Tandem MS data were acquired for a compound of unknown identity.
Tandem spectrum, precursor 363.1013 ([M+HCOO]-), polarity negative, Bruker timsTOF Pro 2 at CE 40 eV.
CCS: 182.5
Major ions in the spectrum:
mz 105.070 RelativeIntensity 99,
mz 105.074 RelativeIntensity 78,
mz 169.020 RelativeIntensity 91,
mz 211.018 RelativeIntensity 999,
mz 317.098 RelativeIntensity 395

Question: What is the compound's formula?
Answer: C16H18N2O3S
Question: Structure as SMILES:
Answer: Cc1ccccc1CC(=O)NCc1ccc(S(N)(=O)=O)cc1
